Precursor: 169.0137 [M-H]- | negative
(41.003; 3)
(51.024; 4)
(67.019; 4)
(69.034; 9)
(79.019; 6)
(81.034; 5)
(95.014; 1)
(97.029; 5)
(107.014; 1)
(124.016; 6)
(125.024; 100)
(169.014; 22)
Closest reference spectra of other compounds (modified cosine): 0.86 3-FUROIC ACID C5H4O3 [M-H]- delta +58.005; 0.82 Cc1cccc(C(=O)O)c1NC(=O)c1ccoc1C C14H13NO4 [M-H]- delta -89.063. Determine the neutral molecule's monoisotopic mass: 170.0215. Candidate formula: C7H6O5. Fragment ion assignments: 125.024 C6H5O3-, 124.016 C6H4O3-, 97.029 C5H5O2-, 81.034 C5H5O-, 79.019 C5H3O-. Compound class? Benzene and substituted derivatives / Benzoic acids and derivatives. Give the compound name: Gallic acid. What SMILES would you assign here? O=C(O)c1cc(O)c(O)c(O)c1. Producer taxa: Vitis vinifera, Camellia sinensis, Terminalia chebula, Rhodiola rosea and others. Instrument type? Orbitrap ID-X, MSn scans merged into one pseudo-MS2. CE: stepped or merged NCE 20/30/40/60.
